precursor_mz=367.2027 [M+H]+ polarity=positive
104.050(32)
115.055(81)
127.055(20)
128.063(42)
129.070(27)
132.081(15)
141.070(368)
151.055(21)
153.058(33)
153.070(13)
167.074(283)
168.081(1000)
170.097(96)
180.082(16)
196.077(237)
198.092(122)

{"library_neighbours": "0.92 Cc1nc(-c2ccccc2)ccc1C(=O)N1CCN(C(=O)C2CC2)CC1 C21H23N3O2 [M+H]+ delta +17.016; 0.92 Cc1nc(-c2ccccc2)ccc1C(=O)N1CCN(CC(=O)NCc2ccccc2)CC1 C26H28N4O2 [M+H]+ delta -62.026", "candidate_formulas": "C22H26N2O3 (+3.0 ppm), C20H23FN6 (-3.8 ppm), C15H31N2O6P (+9.4 ppm); 49 CHNOPSFCl formulas within 10 ppm", "formula": "C22H26N2O3", "smiles": "Cc1nc(-c2ccccc2)ccc1C(=O)N1CC(C)OC2(CCOCC2)C1", "name": "2-methyl-4-(2-methyl-6-phenylpyridine-3-carbonyl)-1,9-dioxa-4-azaspiro[5.5]undecane", "instrument": "Bruker timsTOF Pro 2", "collision_energy": "60 eV", "ccs": "197.0"}
